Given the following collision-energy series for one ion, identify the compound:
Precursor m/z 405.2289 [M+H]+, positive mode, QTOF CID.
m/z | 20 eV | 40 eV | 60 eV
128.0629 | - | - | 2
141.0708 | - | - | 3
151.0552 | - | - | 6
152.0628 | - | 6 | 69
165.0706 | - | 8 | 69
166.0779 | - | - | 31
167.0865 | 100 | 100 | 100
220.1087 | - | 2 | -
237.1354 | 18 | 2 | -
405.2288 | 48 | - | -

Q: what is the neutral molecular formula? C24H28N4O2
Translate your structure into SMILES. NC(=O)c1c[nH]nc1C1CCCN(CCOC(c2ccccc2)c2ccccc2)C1
Which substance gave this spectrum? 3-{1-[2-(diphenylmethoxy)ethyl]piperidin-3-yl}-1H-pyrazole-4-carboxamide
